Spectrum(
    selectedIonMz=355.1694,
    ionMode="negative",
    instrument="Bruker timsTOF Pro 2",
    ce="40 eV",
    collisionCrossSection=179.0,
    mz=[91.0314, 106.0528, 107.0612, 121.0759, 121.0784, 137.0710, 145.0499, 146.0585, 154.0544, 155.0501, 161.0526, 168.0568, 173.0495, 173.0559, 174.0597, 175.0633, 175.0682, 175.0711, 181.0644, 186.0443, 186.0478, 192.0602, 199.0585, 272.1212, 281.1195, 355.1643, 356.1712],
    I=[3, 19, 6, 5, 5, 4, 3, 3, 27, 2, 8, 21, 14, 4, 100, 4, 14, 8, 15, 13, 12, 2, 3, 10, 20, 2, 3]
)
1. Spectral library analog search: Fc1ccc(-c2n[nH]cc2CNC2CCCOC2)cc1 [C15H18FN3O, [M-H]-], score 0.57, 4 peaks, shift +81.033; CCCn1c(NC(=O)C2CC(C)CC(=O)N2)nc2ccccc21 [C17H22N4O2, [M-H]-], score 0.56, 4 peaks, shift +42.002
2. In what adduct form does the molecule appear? [M-H]-
3. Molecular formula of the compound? C18H21FN6O
4. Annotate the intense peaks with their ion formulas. 272.1212 C15H15FN3O-; 186.0478 C10H5FN3-; 175.0682 C10H8FN2-; 174.0597 C10H7FN2-; 168.0568 C10H6N3-; 161.0526 C9H6FN2-; 121.0759 C7H9N2-; 107.0612 C6H7N2-
5. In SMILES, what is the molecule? c1(-c2ccccc2F)n[nH]cc1CN1CC(OC)C(c2cn(C)nn2)C1
